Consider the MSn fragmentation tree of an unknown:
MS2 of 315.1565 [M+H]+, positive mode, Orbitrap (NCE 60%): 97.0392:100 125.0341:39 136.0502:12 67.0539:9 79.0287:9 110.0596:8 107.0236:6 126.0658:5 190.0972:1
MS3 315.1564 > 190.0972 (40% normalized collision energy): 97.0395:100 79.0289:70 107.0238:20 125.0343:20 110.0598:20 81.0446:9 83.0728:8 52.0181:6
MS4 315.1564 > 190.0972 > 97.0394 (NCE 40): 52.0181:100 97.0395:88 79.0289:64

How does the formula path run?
C15H19N6O2+ -(C5H7N3O)-> C10H12N3O+ -(C6H7N)-> C4H5N2O+
{"formula": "C15H18N6O2", "smiles": "COc1nccnc1NC1CCN(C(=O)c2cnccn2)CC1", "name": "3-METHOXY-N-[1-(PYRAZINE-2-CARBONYL)PIPERIDIN-4-YL]PYRAZIN-2-AMINE"}
